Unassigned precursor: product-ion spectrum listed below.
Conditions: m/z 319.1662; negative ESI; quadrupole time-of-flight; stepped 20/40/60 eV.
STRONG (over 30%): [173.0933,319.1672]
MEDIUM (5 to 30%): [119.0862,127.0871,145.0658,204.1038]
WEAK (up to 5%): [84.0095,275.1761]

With [M-H]- as the ion type, we get M = 319.1662 + 1.0073 = 320.1735.
formula_candidates=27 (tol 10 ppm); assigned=C17H24N2O4; error=-0.4 ppm; rdbe=7
Assign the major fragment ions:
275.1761 C16H23N2O2-, loss of carbon dioxide (CO2)
204.1038 C12H14NO2-, loss of C5H9NO2
173.0933 C7H13N2O3-, loss of C10H10O
145.0658 C10H9O-, loss of C7H14N2O3
127.0871 C6H11N2O-, loss of C11H12O3
119.0862 C9H11-, loss of C8H12N2O4
84.0095 C3H2NO2-, loss of C14H21NO2
Possible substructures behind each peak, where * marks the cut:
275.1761 *CN(C)C1CN(C(=O)Cc2cc(C)ccc2C)CC1O
204.1038 *C(O)CN(*)C(=O)Cc1cc(C)ccc1C
173.0933 *N1CC(O)C(N(C)CC(=O)O)C1
145.0658 *C(=O)Cc1cc(C)ccc1C
Confirmed: Cc1ccc(C)c(CC(=O)N2CC(O)C(N(C)CC(=O)O)C2)c1 (C17H24N2O4).
